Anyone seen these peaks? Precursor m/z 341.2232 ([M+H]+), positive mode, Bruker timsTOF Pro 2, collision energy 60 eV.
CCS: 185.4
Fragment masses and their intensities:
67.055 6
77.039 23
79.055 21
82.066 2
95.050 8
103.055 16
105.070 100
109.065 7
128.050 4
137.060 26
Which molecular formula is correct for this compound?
C21H28N2O2
Can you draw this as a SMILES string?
Cc1ccccc1CN1CCC(NC(=O)c2c(C)oc(C)c2C)CC1
